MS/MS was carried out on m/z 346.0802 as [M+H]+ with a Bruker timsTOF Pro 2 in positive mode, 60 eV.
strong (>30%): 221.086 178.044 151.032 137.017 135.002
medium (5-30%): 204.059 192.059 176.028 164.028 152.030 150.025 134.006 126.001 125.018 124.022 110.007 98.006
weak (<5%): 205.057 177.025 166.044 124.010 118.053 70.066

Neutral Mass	345.0718
Precursor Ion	C15H16N5OS2+
Fragments	221.086 C10H13N4S+, 178.044 C8H8N3S+, 151.032 C7H7N2S+, 137.017 C6H5N2S+, 135.002 C6H3N2S+
Formula	C15H15N5OS2
Rdbe	11
Groups	urea; piperazine; thiophene; pyrimidine
Smiles	O=C(Nc1ccsc1)N1CCN(c2ncnc3sccc23)CC1
